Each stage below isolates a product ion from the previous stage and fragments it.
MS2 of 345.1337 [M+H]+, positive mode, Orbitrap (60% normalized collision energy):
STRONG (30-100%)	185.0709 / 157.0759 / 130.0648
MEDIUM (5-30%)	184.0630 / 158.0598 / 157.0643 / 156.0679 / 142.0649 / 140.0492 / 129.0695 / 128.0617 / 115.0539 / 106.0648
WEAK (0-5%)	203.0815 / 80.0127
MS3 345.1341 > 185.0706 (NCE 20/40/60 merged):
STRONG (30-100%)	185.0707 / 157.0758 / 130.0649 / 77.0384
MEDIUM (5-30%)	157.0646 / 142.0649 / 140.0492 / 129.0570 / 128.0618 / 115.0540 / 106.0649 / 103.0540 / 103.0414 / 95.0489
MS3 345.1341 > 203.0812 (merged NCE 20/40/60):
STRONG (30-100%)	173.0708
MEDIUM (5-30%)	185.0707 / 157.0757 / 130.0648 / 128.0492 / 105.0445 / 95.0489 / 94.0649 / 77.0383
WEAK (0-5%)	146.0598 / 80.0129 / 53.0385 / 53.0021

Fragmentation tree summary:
C20H17N4O2+ -(C9H8N2O)-> C11H9N2O+
1. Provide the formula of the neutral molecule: C20H16N4O2
2. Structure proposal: Cc1cccc(-c2noc(Cn3nc(-c4ccccc4)ccc3=O)n2)c1
